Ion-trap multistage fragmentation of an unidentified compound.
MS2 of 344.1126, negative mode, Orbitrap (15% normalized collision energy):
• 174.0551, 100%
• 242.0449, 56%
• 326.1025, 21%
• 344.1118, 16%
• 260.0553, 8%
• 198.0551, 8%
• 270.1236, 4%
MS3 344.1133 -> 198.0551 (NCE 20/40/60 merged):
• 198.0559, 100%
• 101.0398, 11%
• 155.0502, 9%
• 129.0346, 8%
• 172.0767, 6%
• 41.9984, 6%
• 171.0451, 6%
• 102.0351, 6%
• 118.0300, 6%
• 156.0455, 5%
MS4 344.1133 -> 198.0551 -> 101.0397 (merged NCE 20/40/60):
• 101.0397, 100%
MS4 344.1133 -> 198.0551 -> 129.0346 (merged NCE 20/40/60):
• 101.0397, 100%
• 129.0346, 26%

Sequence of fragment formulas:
C18H18NO6- -(C6H10O4)-> C12H8NO2- -(C4H3NO2)-> C8H5-
C18H18NO6- -(C6H10O4)-> C12H8NO2- -(C3H3NO)-> C9H5O-
By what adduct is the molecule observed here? [M-H]-
What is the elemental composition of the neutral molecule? C18H19NO6
Compound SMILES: O1CCCC1COC(=O)C1=C(C)NC2(O)c3ccccc3C(=O)C12O
